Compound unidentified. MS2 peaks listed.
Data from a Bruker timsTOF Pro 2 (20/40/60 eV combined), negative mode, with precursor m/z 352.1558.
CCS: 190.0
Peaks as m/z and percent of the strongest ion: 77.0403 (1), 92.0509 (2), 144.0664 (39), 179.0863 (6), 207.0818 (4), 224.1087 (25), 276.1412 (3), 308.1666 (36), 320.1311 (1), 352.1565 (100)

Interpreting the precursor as [M-H]- gives M = 352.1558 + 1.0073, i.e. 353.1631 Da.
The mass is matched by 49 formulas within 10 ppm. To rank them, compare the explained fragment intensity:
C21H23NO4 +1.0 ppm, 100%
C11H21F2N7O4 +2.2 ppm, 100%
C13H27N3O6S +2.9 ppm, 100%
Equal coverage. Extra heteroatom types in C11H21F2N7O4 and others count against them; C21H23NO4 stands (+1.0 ppm, RDBE 11).
Fragment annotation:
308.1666 C20H22NO2-, loss of carbon dioxide (CO2)
224.1087 C15H14NO-, loss of C6H8O3
207.0818 C15H11O-, loss of C6H11NO3
179.0863 C14H11-, loss of C7H11NO4
144.0664 C6H10NO3-, loss of C15H12O
Cleavage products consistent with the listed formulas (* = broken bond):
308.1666 *C1(OC)CCN(C(=O)CC(c2ccccc2)c2ccccc2)C1
224.1087 *N(*)C(=O)CC(c1ccccc1)c1ccccc1
207.0818 *C(=O)CC(c1ccccc1)c1ccccc1
179.0863 *CC(c1ccccc1)c1ccccc1
It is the C21H23NO4 compound drawn as COC1(C(=O)O)CCN(C(=O)CC(c2ccccc2)c2ccccc2)C1.
